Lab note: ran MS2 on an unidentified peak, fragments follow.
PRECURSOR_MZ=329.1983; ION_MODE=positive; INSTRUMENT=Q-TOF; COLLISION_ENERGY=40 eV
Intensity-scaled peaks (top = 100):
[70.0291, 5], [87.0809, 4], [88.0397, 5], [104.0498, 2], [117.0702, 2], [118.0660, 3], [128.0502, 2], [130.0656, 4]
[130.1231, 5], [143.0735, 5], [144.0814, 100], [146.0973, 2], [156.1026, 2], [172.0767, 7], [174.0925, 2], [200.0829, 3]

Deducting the [M+H]+ adduct from the precursor gives 329.1983 - 1.0073 = 328.1910 Da.
We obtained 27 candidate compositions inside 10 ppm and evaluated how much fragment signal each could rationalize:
C9H26FN8O2P +3.0 ppm, 91%
C18H24N4O2 +3.3 ppm, 100%
C11H21FN10O +8.0 ppm, 88%
C23H24N2 -8.9 ppm, 79%
Top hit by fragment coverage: C18H24N4O2 [+3.3 ppm, RDBE 9]
Observed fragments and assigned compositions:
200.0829 C11H10N3O+, loss of C7H15NO
130.1231 C7H16NO+, loss of C11H9N3O
88.0397 C3H6NO2+, loss of C15H19N3
87.0809 C5H11O+, loss of C13H14N4O
70.0291 C3H4NO+, loss of C15H21N3O
The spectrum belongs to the C18H24N4O2 compound Cc1c(CC(=O)N2CCOC(C(C)C)C2)nnn1-c1ccccc1.
